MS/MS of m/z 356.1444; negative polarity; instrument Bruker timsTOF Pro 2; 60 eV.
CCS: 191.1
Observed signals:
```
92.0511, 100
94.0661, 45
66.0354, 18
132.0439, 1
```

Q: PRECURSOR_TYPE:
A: [M-H]-
Q: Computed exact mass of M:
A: 357.1511
Q: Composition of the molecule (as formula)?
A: C19H23N3O2S
Q: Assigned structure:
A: Cc1c(NC(=O)C2(C#N)CCCC2)cccc1C(=O)N1CCSCC1
